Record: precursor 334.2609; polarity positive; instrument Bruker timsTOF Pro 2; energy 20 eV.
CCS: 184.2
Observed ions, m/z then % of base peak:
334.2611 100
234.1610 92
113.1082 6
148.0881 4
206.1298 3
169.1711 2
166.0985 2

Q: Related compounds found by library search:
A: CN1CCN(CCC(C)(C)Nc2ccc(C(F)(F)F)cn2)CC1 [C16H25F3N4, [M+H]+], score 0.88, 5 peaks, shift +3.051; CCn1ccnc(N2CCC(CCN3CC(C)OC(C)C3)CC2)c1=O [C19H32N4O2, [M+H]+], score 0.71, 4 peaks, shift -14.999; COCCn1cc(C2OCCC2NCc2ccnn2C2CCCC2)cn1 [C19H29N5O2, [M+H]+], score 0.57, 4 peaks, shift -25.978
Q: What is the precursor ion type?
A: [M+H]+
Q: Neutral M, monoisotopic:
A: 333.2529
Q: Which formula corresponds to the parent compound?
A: C18H31N5O
Q: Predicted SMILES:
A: CN1CCN(CCC(C)(C)NC(=O)c2cc(N(C)C)ccn2)CC1
